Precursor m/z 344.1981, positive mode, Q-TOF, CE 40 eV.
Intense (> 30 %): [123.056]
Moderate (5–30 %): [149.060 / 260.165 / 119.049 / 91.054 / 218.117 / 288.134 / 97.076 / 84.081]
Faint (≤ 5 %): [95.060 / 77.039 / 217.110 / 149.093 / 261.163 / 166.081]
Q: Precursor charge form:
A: [M+H]+
Q: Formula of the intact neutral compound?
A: C19H25N3O3
Q: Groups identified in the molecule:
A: amide, benzene ring, pyrazole
Q: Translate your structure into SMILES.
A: CCc1c(C(=O)NCCc2ccc3c(c2)OCO3)cnn1C(C)(C)C
